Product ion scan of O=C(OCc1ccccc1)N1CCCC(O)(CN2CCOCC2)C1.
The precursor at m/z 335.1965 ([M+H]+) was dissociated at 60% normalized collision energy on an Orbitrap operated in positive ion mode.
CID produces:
168.0808 (189) [C12H10N+]  167.0730 (115)  100.0755 (174) [C5H10NO+]  91.0539 (999) [C7H7+]  65.0383 (31) [C5H5+]
